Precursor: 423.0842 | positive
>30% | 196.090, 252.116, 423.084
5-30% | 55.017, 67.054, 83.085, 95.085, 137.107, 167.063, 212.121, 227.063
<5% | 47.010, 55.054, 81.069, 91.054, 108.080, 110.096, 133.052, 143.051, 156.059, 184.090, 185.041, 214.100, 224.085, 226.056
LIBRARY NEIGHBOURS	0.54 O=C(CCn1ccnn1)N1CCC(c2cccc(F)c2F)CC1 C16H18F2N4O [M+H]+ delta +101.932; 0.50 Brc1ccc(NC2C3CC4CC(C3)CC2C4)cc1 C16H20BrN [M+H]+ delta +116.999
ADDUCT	[M+H]+
FORMULA	C18H23BrN4OS
FRAGMENTS	252.116 C12H18N3OS+, 212.121 C10H18N3S+, 196.090 C9H14N3S+, 184.090 C8H14N3S+, 167.063 C8H11N2S+, 83.085 C6H11+, 67.054 C5H7+, 55.054 C4H7+
SMILES	CCn1c(SCC(=O)Nc2ccc(Br)cc2)nnc1C1CCCCC1
NAME	N-(4-bromophenyl)-2-[(5-cyclohexyl-4-ethyl-4H-1,2,4-triazol-3-yl)sulfanyl]acetamide
INSTRUMENT	Orbitrap ID-X
COLLISION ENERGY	merged NCE 20/45/60
